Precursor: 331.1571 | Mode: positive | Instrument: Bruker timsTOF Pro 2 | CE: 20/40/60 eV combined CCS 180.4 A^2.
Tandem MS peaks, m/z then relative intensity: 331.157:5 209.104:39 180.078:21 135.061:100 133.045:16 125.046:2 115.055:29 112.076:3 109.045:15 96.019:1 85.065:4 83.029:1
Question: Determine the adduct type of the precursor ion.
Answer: [M+H]+
Question: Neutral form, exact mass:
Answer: 330.1492
Question: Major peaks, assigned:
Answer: 209.104 C9H13N4O2+, 135.061 C9H8F+, 115.055 C9H7+
Question: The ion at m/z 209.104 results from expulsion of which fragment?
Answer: C8H7F
Question: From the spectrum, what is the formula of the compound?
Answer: C17H19FN4O2
Question: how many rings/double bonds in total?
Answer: 10
Question: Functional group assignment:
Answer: amide; benzene ring; aryl fluoride
Question: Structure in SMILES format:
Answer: CC1(Cn2cc(C(=O)N3CCC3c3ccccc3F)nn2)COC1
